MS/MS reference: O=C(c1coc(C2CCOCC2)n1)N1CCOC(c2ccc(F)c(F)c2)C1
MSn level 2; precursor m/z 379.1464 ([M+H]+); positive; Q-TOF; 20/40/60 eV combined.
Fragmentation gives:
{94.0658, 13}
{106.0658, 10}
{122.0606, 12}
{127.0364, 10}
{150.0556, 18}
{152.0710, 16}
{165.0512, 11}
{180.0659, 60}
{182.0782, 42}
{223.1084, 100}
{224.1013, 20}
{379.1473, 94}
